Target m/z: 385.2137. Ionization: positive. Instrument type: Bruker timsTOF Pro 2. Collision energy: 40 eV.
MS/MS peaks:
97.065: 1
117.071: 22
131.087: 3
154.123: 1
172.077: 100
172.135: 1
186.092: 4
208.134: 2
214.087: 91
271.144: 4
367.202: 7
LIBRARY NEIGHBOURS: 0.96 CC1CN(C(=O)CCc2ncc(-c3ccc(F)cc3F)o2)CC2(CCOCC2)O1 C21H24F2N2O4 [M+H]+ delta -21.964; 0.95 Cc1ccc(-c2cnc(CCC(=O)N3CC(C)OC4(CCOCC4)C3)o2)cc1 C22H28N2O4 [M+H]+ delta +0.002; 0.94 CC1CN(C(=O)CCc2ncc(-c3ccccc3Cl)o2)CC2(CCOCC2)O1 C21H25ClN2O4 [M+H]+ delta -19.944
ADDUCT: [M+NH4]+
NEUTRAL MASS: 367.1808
FORMULA: C20H22FN5O
SMILES: Cc1nc2ccc(NC(=O)C3CCCCN3Cc3ccc(F)cc3)cn2n1
NAME: 1-[(4-fluorophenyl)methyl]-N-{2-methyl-[1,2,4]triazolo[1,5-a]pyridin-6-yl}piperidine-2-carboxamide
